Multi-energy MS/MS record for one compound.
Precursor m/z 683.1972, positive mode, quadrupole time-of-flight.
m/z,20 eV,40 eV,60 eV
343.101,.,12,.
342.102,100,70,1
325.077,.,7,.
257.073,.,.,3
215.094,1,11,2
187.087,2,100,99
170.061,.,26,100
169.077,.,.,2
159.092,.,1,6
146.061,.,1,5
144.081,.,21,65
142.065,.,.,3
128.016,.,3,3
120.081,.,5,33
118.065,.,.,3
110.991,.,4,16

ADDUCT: [2M+H]+
FRAGMENTS: 342.102 C16H16N5O2S+; 215.094 C11H11N4O+; 120.081 C8H10N+; 110.991 C5H3OS+
FORMULA: C16H15N5O2S
SMILES: c1cc(C(C)NC(=O)c2ccsc2)ccc1-n1cc(C(N)=O)nn1
